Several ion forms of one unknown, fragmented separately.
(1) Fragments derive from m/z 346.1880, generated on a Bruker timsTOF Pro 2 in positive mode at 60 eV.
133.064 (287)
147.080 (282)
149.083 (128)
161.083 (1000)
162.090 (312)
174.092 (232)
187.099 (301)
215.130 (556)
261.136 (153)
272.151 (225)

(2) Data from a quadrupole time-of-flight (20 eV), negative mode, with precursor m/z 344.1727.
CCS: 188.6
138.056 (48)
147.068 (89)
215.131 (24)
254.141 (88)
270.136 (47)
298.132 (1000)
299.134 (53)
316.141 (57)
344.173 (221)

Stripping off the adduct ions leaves 345.1807 from 346.1880 as [M+H]+; 345.1800 from 344.1727 as [M-H]-.
What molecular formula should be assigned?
C17H23N5O3
Main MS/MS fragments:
from the [M-H]- precursor, 316.141 C15H18N5O3-, 298.132 C15H16N5O2-, 254.141 C14H16N5-, 147.068 C7H7N4-, 138.056 C7H8NO2-
Structure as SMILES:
CCOC(=O)CNC(=O)C1CCN(c2ccnc3c2cnn3C)CC1
